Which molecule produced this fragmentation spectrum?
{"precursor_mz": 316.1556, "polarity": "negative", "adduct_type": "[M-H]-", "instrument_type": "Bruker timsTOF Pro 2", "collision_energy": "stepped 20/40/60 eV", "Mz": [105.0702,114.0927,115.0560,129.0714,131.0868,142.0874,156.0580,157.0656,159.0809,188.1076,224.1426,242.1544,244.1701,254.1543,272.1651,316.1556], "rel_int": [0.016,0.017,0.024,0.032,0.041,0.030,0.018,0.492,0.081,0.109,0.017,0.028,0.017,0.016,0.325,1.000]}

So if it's [M-H]-, the molecule itself is 316.1556 + 1.0073 = 317.1629 Da.
Mass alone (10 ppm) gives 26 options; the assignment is C18H23NO4, error +0.5 ppm, RDBE 8.
MS2 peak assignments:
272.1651 C17H22NO2-, loss of carbon dioxide (CO2)
188.1076 C12H14NO-, loss of C6H8O3
159.0809 C11H11O-, loss of C7H11NO3
157.0656 C11H9O-, loss of C7H13NO3
131.0868 C10H11-, loss of C8H11NO4
129.0714 C10H9-, loss of C8H13NO4
Bond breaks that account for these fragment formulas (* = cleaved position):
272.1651 *CN(C(=O)C1CC1c1ccccc1C)C1CCOCC1
188.1076 *CN(*)C(=O)C1CC1c1ccccc1C
159.0809 *C(=O)C1CC1c1ccccc1C
157.0656 *C(=O)C1CC1c1ccccc1C
The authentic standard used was 2-{1-[2-(2-methylphenyl)cyclopropyl]-N-(oxan-4-yl)formamido}acetic acid, C18H23NO4, SMILES Cc1ccccc1C1CC1C(=O)N(CC(=O)O)C1CCOCC1.
